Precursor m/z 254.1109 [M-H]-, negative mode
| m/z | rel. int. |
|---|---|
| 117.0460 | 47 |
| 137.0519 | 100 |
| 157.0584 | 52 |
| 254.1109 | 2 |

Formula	C12H15F2N3O
Precursor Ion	C12H14F2N3O-
Rdbe	6
Smiles	Cc1cc(NC(=O)NC2CC2C)cnc1C(F)F
Instrument	Bruker timsTOF Pro 2
Collision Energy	20 eV
Ccs	160.2
